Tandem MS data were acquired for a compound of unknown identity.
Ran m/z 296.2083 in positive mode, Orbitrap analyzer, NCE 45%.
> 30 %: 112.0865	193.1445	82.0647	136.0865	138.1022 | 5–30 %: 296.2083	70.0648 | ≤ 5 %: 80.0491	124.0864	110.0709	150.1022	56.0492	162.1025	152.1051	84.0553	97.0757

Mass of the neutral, [M+H]+ basis: 296.2083 - 1.0073 = 295.2010 Da
The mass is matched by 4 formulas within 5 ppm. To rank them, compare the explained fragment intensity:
C14H25N5O2 +0.7 ppm, 99%
C11H26FN5O3 -3.2 ppm, 3%
C9H26ClN9 +3.6 ppm, 3%
C12H30N3O3P -4.9 ppm, 3%
Unlike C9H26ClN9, C14H25N5O2 can explain m/z 193.1445, namely as C10H17N4+.
Fragments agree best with C14H25N5O2, which has 5 rings plus double bonds and a +0.7 ppm error.
Identify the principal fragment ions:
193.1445 C10H17N4+, loss of C4H9NO2
138.1022 C7H12N3+, loss of C7H14N2O2
136.0865 C7H10N3+, loss of C7H16N2O2
112.0865 C5H10N3+, loss of C9H16N2O2
82.0647 C5H8N+, loss of C9H18N4O2
80.0491 C5H6N+, loss of C9H20N4O2
70.0648 C4H8N+, loss of C10H18N4O2
Substructure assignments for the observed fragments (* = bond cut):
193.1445 *CN1CCN(c2nccn2CC)CC1
112.0865 *N(*)c1nccn1CC
We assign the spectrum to 2-(4-(1-ethyl-1H-imidazol-2-yl)piperazin-1-yl)-N-(2-methoxyethyl)acetamide, formula C14H25N5O2, SMILES CCn1ccnc1N1CCN(CC(=O)NCCOC)CC1.
